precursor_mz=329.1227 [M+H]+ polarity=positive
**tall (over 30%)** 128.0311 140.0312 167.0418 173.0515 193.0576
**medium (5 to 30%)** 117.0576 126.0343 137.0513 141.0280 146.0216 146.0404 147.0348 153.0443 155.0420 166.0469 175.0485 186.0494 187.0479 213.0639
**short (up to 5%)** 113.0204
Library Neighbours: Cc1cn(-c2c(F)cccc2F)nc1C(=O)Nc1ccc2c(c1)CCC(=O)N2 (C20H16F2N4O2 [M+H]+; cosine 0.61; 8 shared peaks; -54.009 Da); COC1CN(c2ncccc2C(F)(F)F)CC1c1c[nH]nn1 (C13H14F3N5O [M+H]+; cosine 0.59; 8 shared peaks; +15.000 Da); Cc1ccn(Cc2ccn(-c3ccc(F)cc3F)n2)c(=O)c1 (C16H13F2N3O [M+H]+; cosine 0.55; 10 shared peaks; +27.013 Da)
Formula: C14H15F3N4O2
Groups: alcohol, pyridine, pyrrolidine, pyrazole, trifluoromethyl
Smiles: Cn1cc(OC2CN(c3ncccc3C(F)(F)F)CC2O)cn1
Name: (3R,4R)-4-[(1-methyl-1H-pyrazol-4-yl)oxy]-1-[3-(trifluoromethyl)pyridin-2-yl]pyrrolidin-3-ol
Instrument: Bruker timsTOF Pro 2
Collision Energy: 60 eV
Ccs: 172.4
